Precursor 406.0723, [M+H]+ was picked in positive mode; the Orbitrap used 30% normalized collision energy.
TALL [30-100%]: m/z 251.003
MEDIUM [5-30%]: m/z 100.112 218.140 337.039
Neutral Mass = 405.0647
Candidate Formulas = C19H17Cl2N3O3 (+0.8 ppm), C9H17ClF5N5O3S (-2.6 ppm), C24H12N3O2P (-4.2 ppm); 103 CHNOPSFCl formulas within 5 ppm
Formula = C19H17Cl2N3O3
Precursor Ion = C19H18Cl2N3O3+
Class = Benzenoids > Benzene and substituted derivatives > Diphenylethers
Smiles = CC1COC(Cn2cncn2)(c2ccc(Oc3ccc(Cl)cc3)cc2Cl)O1
Name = Difenoconazole
